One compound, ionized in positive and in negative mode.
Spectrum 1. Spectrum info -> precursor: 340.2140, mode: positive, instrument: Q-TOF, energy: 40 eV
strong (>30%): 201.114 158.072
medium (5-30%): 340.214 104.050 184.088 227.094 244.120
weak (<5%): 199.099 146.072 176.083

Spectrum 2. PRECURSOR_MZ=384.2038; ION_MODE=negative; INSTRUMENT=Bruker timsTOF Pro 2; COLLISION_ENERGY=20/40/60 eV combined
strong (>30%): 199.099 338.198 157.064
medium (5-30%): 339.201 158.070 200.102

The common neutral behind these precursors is 339.2067 from 340.2140 as [M+H]+, 339.2056 from 384.2038 as [M+HCOO]-.
formula	C19H25N5O
fragments	from the [M+HCOO]- precursor, 338.198 C19H24N5O-; 199.099 C11H11N4-
smiles	CC1(CNC(=O)N2CCn3c(nnc3-c3ccccc3)C2)CCCC1
